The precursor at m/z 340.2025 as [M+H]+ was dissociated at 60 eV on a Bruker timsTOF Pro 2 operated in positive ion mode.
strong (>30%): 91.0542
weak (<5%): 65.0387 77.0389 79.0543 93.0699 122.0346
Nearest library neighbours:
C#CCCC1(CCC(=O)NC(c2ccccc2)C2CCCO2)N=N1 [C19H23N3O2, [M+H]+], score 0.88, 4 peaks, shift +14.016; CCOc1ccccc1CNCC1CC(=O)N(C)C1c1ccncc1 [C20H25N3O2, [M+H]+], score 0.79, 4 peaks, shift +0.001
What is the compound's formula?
C20H25N3O2
Structure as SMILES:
O=C(Nc1cnn(Cc2ccccc2)c1)C1CC2CC(O)CC(C2)C1
